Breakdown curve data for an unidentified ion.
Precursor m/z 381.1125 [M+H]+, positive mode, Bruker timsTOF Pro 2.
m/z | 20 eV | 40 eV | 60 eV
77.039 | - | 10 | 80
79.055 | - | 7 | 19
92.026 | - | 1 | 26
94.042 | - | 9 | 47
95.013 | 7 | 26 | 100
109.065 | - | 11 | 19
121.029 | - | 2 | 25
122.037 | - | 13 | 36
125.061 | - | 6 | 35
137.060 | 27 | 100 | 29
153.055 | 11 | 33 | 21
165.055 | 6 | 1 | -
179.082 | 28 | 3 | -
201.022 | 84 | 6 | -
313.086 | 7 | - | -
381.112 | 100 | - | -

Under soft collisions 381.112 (C17H21N2O6S+) leads; under hard collisions 95.013 (C5H3O2+) leads.
{"fragments": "201.022 C8H9O4S+, 179.082 C9H11N2O2+, 137.060 C8H9O2+, 125.061 C7H9O2+, 122.037 C7H6O2+, 121.029 C7H5O2+, 109.065 C7H9O+, 95.013 C5H3O2+", "formula": "C17H20N2O6S", "smiles": "COc1ccc(S(=O)(=O)N2CCN(C(=O)c3ccco3)CC2)cc1OC", "name": "1-(3,4-dimethoxybenzenesulfonyl)-4-(furan-2-carbonyl)piperazine"}
